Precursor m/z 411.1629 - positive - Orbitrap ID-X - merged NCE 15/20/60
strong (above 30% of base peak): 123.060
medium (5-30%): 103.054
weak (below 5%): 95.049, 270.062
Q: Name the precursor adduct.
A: [M+H]+
Q: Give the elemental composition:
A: C22H20F2N4O2
Q: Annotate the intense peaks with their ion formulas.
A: 123.060 C8H8F+; 103.054 C8H7+
Q: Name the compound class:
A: Organoheterocyclic compounds > Diazines > Pyrimidines and pyrimidine derivatives
Q: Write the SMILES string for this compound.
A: c1(C)cc(CNC(=O)c2cc(C(=O)NCc3ccc(F)c(C)c3)ncn2)ccc1F
